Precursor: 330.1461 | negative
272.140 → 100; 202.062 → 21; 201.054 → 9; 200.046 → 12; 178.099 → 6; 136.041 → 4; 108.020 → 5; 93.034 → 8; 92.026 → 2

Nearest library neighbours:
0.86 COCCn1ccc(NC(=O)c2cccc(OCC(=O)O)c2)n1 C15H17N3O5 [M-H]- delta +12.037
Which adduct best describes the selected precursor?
[M-H]-
Neutral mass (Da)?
331.1532
Neutral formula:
C17H21N3O4
Ion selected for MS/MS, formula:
C17H20N3O4-
Best-matching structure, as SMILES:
O=C(Nc1ccn(CCC(C)C)n1)c1cccc(OCC(=O)O)c1
Instrument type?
Bruker timsTOF Pro 2
CE:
40 eV
Collision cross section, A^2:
176.3
